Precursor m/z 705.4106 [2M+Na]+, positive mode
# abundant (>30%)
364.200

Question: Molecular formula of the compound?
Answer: C20H27N3O2
Question: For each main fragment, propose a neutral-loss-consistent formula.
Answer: 364.200 C20H27N3NaO2+
Question: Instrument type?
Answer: Bruker timsTOF Pro 2
Question: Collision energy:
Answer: stepped 20/40/60 eV
Question: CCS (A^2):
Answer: 260.8
